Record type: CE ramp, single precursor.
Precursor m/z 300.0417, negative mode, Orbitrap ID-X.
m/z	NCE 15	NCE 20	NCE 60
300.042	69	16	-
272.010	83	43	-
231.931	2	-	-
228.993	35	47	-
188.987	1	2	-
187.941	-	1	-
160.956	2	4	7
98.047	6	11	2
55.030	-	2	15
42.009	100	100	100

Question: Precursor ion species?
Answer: [M-H]-
Question: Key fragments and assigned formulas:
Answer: 272.010 C9H8Cl2N5O-, 98.047 C2H4N5-
Question: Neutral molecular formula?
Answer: C11H13Cl2N5O
Question: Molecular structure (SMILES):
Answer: CCOc1c(Cl)cc(Cl)cc1CNc1nnnn1C
